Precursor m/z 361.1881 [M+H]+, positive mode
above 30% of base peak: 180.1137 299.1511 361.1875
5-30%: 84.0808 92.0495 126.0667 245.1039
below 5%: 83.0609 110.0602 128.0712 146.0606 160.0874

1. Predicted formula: C18H24N4O4
2. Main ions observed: 299.1511 C16H19N4O2+, 245.1039 C12H13N4O2+, 180.1137 C9H14N3O+, 126.0667 C5H8N3O+, 84.0808 C5H10N+
3. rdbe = 9
4. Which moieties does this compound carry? amide, lactam, alcohol, benzene ring, piperidine
5. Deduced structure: CC1NC(C(=O)N2CCC(OCCO)CC2)=NN(c2ccccc2)C1=O
6. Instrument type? Bruker timsTOF Pro 2
7. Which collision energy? 20/40/60 eV combined
8. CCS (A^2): 181.8
